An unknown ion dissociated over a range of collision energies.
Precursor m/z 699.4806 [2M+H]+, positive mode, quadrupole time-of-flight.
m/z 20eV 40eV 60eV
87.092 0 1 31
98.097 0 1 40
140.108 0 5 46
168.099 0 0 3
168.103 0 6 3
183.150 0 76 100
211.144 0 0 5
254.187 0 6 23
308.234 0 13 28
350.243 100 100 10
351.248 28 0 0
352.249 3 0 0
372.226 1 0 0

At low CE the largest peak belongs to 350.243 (C19H32N3O3+); by high CE, 183.150 (C10H19N2O+) is largest.
FRAGMENTS: 350.243 C19H32N3O3+, 308.234 C17H30N3O2+, 254.187 C13H24N3O2+, 183.150 C10H19N2O+, 140.108 C8H14NO+, 98.097 C6H12N+, 87.092 C4H11N2+
FORMULA: C19H31N3O3
NAME: (2R)-3-cyclobutyl-N-[1-(2-cyclobutylacetyl)pyrrolidin-3-yl]-2-acetamidopropanamide
SMILES: CC(=O)NC(CC1CCC1)C(=O)NC1CCN(C(=O)CC2CCC2)C1
